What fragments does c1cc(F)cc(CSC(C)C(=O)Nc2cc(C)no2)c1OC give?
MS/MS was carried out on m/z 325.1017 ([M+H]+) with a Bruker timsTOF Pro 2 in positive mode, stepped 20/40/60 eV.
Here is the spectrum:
325.102 3 = C15H18FN2O3S+; 139.056 100 = C8H8FO+; 111.061 6 = C7H8F+; 109.046 53 = C7H6F+; 99.056 32 = C4H7N2O+; 83.030 6 = C5H4F+; 82.029 5 = C4H4NO+
CCS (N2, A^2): 166.2
